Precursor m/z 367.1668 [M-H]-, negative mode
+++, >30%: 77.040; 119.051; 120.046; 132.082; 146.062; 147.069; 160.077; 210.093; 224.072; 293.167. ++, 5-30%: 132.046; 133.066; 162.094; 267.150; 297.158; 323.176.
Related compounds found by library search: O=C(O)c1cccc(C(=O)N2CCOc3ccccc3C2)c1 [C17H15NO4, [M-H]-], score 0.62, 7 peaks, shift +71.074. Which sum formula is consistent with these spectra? C21H24N2O4. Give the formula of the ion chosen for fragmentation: C21H23N2O4-. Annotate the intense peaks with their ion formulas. 293.167 C19H21N2O-; 224.072 C14H10NO2-; 160.077 C10H10NO-; 146.062 C9H8NO-; 132.082 C9H10N-; 120.046 C7H6NO-; 119.051 C8H7O-; 77.040 C6H5-. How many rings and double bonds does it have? 11. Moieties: carboxylic acid; amide; methoxy; tertiary amine; benzene ring. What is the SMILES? COc1ccc(CN2CCCN(C(=O)c3cccc(C(=O)O)c3)CC2)cc1. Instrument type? Bruker timsTOF Pro 2. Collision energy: 40 eV. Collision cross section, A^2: 188.2.
